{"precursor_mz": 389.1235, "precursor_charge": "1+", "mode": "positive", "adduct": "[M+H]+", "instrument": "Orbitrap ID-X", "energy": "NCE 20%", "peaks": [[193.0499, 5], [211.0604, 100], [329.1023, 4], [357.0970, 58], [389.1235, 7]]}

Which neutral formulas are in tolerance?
C20H20O8 (+1.0 ppm), C13H26ClFN4O2S2 (-1.9 ppm), C18H25FO4S2 (-4.1 ppm), C16H19F3N4O2S (-4.8 ppm); 80 CHNOPSFCl formulas within 5 ppm
Identify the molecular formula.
C20H20O8
Which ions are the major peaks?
357.0970 C19H17O7+, 329.1023 C18H17O6+, 211.0604 C10H11O5+, 193.0499 C10H9O4+
Hydrogen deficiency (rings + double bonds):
11
Predicted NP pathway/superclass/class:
Polyketides; Cyclic polyketides
Which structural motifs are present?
ester; ketone; methoxy; benzene ring
Name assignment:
3-O-methylfunicone
Deduced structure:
CC=Cc1occ(C(=O)c2c(OC)cc(OC)cc2C(=O)OC)c(=O)c1OC
Organisms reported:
Talaromyces pinophilus
